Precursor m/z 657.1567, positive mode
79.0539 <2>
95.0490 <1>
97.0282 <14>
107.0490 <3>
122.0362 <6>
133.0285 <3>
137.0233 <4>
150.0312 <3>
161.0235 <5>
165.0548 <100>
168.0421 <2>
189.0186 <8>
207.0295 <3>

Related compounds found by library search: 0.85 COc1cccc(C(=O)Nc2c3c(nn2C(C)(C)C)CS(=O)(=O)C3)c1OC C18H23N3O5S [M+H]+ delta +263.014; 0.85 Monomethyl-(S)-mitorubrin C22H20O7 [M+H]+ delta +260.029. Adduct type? [M+H]+. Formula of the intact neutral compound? C30H28N2O15. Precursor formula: C30H29N2O15+. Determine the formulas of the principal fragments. 189.0186 C10H5O4+; 165.0548 C9H9O3+; 122.0362 C7H6O2+. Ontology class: Nucleosides, nucleotides, and analogues > Pyrimidine nucleosides. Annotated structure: C=C(Oc1cc(C(=O)OCC2OC(n3ccc(=O)[nH]c3=O)C(OC(C)=O)C2OC(=O)c2c(C)cc(O)cc2OC)ccc1O)C(=O)O. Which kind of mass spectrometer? Orbitrap ID-X. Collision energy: NCE 60.
